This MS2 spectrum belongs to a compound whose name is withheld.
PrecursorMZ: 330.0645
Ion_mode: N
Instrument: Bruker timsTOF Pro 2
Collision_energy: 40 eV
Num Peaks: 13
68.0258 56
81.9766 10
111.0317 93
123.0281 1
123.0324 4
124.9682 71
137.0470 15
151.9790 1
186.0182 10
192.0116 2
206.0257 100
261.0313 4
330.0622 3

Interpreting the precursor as [M-H]- gives M = 330.0645 + 1.0073, i.e. 331.0718 Da.
My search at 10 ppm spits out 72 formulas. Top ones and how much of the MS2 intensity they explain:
C12H12F3N5OS +0.9 ppm, 100%
C9H13F4N5O2S -2.5 ppm, 100%
C10H17F3N3O2PS -4.1 ppm, 100%
C8H19FN5O2PS2 +4.8 ppm, 100%
Explained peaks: C12H12F3N5OS ties C9H13F4N5O2S. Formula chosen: C12H12F3N5OS (+0.9 ppm, RDBE 8).
Given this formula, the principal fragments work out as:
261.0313 C10H8F3N2OS-, loss of C2H3N3
206.0257 C8H7F3NS-, loss of C4H4N4O
137.0470 C5H5N4O-, loss of C7H6F3NS
123.0324 C4H3N4O-, loss of C8H8F3NS
111.0317 C3H3N4O-, loss of C9H8F3NS
68.0258 C2H2N3-, loss of C10H9F3N2OS
Substructure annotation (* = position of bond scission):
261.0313 *C(=O)N1CCCC(c2nc(C(F)(F)F)cs2)C1
111.0317 *N(*)C(=O)c1c[nH]nn1
68.0258 *c1c[nH]nn1
Annotated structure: 1-(1H-1,2,3-triazole-4-carbonyl)-3-[4-(trifluoromethyl)-1,3-thiazol-2-yl]piperidine (C12H12F3N5OS), C1CC(c2nc(C(F)(F)F)cs2)CN(C(=O)c2c[nH]nn2)C1
